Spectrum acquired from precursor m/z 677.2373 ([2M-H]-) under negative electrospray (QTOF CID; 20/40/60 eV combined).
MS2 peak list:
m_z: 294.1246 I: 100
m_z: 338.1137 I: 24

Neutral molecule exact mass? 339.1219. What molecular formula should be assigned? C18H17N3O4. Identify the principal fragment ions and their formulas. 338.1137 C18H16N3O4-, 294.1246 C17H16N3O2-. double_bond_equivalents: 12. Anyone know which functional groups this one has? carboxylic acid; amide; benzene ring; furan; pyrazole. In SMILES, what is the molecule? CCn1cc(C(=O)Nc2ccc3oc(C(=O)O)cc3c2)c(C2CC2)n1.
